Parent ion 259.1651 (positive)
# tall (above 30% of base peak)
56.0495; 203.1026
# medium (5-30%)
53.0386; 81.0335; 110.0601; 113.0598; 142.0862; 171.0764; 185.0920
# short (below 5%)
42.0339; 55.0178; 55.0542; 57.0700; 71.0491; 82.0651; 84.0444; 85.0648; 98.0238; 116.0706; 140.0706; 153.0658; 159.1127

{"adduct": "[M+H]+", "formula": "C12H22N2O4", "neutral_losses": "C4H8 (butene) to 203.1026", "smiles": "COC(=O)C1CN(C(=O)OC(C)(C)C)CCC1N", "instrument": "Orbitrap ID-X, MSn scans merged into one pseudo-MS2", "collision_energy": "stepped or merged NCE 15/20/40/60"}
